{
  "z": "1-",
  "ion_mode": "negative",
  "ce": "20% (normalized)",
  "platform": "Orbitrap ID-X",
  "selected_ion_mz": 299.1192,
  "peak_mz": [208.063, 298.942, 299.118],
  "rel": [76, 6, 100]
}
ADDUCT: [M-H]-
NEUTRAL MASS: 300.1263
CANDIDATE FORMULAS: C20H16N2O (+0.7 ppm), C12H26ClO4P (+2.5 ppm), C10H25N2O4PS (-2.6 ppm), C10H22FN2O5P (+4.8 ppm); 19 CHNOPSFCl formulas within 5 ppm
FORMULA: C20H16N2O
GROUPS: phenol, benzene ring, imidazole
SMILES: Oc1ccc(-c2nc3ccccc3n2Cc2ccccc2)cc1
